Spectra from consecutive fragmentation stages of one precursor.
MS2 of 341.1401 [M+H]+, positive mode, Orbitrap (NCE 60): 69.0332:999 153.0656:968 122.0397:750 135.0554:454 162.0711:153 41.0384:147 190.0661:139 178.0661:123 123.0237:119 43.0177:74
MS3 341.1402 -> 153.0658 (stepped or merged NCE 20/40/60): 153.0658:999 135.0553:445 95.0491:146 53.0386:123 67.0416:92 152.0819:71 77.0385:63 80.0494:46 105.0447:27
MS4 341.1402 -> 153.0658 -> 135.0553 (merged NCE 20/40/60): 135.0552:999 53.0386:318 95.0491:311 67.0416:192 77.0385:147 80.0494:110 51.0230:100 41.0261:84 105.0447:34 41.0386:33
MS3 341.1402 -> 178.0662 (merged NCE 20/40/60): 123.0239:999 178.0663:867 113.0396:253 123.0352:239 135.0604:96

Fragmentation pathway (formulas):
C18H18FN4O2+ -(C8H9N3O)-> C10H9FNO+
- Based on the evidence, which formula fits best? C18H17FN4O2
- Structure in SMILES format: O=C(NCCc1coc(-c2ccc(F)cc2)n1)c1n[nH]c2c1CCC2
